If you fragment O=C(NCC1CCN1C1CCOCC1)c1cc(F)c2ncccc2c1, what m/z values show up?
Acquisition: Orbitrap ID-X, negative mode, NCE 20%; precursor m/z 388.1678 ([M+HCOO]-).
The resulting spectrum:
strong (>30%): 44.9981 320.1042 342.1625
